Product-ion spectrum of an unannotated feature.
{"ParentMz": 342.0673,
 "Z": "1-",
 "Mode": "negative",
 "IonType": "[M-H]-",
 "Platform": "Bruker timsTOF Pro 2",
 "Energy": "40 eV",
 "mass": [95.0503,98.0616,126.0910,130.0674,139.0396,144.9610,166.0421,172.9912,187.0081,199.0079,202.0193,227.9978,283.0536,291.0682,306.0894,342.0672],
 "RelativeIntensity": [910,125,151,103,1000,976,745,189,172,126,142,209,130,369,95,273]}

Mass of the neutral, [M-H]- basis: 342.0673 + 1.0073 = 343.0746 Da
10 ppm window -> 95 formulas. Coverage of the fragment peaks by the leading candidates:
C16H19Cl2NO3 +1.1 ppm, 100%
C15H19ClNO4P +1.6 ppm, 100%
C12H20ClFNO5P -1.7 ppm, 96%
C10H20Cl2N5O2P +4.1 ppm, 95%
Candidate C16H19Cl2NO3 preferred (+1.1 ppm, RDBE 7); candidates such as C15H19ClNO4P achieve the same coverage only with more heteroatom kinds.
Diagnostic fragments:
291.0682 C15H14ClNO3-, loss of CH4Cl
166.0421 C9H9ClN-, loss of C7H9ClO3
144.9610 C6H3Cl2-, loss of C10H15NO3
139.0396 C7H7O3-, loss of C9H11Cl2N
95.0503 C6H7O-, loss of C10H11Cl2NO2
Portions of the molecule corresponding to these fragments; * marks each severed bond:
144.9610 *c1ccc(Cl)c(Cl)c1
139.0396 *C(=O)C1CCC(C(=O)O)C1
Identified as rac-(1R,3S)-3-{[1-(3,4-dichlorophenyl)ethyl](methyl)carbamoyl}cyclopentane-1-carboxylic acid (C16H19Cl2NO3); SMILES: CC(c1ccc(Cl)c(Cl)c1)N(C)C(=O)C1CCC(C(=O)O)C1
